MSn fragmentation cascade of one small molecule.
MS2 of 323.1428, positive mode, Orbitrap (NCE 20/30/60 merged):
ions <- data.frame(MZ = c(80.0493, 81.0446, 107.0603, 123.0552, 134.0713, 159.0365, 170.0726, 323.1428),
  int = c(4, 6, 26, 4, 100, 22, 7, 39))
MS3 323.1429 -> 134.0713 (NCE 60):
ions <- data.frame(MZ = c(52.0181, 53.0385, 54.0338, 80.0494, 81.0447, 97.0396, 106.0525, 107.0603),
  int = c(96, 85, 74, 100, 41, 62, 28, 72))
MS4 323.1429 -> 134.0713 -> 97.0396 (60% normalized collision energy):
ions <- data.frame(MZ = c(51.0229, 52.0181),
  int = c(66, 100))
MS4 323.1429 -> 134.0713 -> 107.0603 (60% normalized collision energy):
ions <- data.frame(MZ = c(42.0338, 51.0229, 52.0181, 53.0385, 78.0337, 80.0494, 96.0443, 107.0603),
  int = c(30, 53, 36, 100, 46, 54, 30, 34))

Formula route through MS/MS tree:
C14H17F2N6O+ -(C7H9F2N3O)-> C7H8N3+ -(CHN)-> C6H7N2+
Question: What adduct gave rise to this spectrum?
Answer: [M+H]+
Question: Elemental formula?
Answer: C14H16F2N6O
Question: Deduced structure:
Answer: CN(C(=O)c1cn(C)nc1C(F)F)C1CN(c2cnccn2)C1
